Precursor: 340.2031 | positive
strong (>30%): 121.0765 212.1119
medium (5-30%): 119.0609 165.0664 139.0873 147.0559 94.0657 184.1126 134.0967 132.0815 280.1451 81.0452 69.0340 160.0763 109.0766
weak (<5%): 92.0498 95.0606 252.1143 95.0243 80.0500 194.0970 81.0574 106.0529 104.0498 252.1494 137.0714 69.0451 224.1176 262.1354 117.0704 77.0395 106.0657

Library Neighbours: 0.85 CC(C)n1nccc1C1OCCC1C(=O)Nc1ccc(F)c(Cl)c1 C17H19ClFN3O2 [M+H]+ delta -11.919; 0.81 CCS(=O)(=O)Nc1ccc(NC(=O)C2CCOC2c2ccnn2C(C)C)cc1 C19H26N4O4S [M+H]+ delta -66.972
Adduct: [M+H]+
Formula: C20H25N3O2
Precursor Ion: C20H26N3O2+
Fragments: 184.1126 C13H14N+, 165.0664 C8H9N2O2+, 147.0559 C8H7N2O+, 139.0873 C7H11N2O+, 134.0967 C9H12N+, 121.0765 C7H9N2+, 119.0609 C7H7N2+, 94.0657 C6H8N+
Smiles: O1CCC(C(=O)Nc2ccc3c(c2)CCC3)C1c1ccnn1C(C)C
Instrument: Bruker timsTOF Pro 2
Collision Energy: 40 eV
Ccs: 190.2
